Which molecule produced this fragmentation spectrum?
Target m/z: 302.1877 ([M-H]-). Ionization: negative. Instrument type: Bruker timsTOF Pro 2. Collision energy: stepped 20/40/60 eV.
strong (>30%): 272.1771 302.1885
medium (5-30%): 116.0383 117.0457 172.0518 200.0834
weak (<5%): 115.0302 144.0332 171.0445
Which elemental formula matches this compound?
C17H25N3O2
Inferred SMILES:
CCC(CC)CN(CC)C(=O)c1ccc2[nH]c(CO)nc2c1
What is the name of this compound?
N-ethyl-N-(2-ethylbutyl)-2-(hydroxymethyl)-1H-1,3-benzodiazole-5-carboxamide
